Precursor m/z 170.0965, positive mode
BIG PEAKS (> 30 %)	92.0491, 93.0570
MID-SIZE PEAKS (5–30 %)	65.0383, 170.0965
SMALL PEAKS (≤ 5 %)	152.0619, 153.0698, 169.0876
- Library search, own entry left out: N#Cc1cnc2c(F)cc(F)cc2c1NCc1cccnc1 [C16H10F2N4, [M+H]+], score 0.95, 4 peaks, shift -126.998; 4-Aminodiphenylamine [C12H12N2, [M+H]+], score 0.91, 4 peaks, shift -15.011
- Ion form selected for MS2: [M+H]+
- Which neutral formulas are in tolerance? C12H11N (+0.4 ppm)
- Elemental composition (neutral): C12H11N
- Best-matching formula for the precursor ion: C12H12N+
- Key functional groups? aniline nitrogen, benzene ring
- So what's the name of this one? Diphenylamine
- Structural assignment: N(c1ccccc1)c1ccccc1
- Instrument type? Orbitrap ID-X
- Energy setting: NCE 45%
